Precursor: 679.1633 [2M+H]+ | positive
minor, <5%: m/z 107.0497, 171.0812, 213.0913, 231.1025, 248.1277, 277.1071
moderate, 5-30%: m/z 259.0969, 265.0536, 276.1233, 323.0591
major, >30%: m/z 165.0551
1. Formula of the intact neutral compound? C15H17NO6S
2. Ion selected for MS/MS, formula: C30H35N2O12S2+
3. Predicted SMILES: c1(S(=O)(=O)NCc2cccc(OCC(=O)O)c2)cc(C)oc1C
4. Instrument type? Bruker timsTOF Pro 2
5. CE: 40 eV
6. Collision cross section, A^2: 235.7
